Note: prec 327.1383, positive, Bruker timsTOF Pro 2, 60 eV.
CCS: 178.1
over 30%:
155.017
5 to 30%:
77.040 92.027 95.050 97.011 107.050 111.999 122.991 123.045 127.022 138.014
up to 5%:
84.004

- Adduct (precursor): [M+H]+
- What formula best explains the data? C15H22N2O4S
- Structure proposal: S(=O)(=O)(CC(C)C(=O)N1CCC(N)C1)c1ccc(OC)cc1
- What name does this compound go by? 1-[(3R)-3-aminopyrrolidin-1-yl]-3-(4-methoxybenzenesulfonyl)-2-methylpropan-1-one
